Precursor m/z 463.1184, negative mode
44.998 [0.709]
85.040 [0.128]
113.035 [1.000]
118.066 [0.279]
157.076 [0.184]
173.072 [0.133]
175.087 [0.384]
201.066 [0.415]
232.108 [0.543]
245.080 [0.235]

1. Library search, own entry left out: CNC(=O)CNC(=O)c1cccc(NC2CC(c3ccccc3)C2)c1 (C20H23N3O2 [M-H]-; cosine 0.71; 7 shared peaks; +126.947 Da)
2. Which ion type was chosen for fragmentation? [M+HCOO]-
3. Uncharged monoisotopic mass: 418.1208
4. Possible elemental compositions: C26H20F2OS (-0.2 ppm), C10H18ClF3N10O3 (-0.5 ppm), C20H20ClFN4O3 (-1.4 ppm); 107 CHNOPSFCl formulas within 5 ppm
5. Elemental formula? C20H20ClFN4O3
6. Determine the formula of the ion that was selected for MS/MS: C21H21ClFN4O5-
7. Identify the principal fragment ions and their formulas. 232.108 C12H14N3O2-, 201.066 C11H9N2O2-, 175.087 C10H11N2O-, 173.072 C10H9N2O-, 118.066 C8H8N-, 113.035 C4H5N2O2-, 85.040 C3H5N2O-
8. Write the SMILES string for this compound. CNC(=O)CNC(=O)c1cccc(NC2CCN(c3ccc(Cl)c(F)c3)C2=O)c1
9. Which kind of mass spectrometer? Orbitrap ID-X
10. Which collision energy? 60% (normalized)
